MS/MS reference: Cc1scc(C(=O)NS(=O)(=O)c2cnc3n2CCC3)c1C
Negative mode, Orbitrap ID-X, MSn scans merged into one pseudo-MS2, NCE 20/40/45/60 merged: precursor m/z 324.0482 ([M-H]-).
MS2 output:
40.0190 | 12,
70.9958 | 14,
95.0247 | 40,
105.0455 | 13 <C6H5N2->,
107.0612 | 10 <C6H7N2->,
111.0269 | 19 <C6H7S->,
212.0128 | 14 <C7H6N3O3S->,
324.0471 | 100 <C13H14N3O3S2->
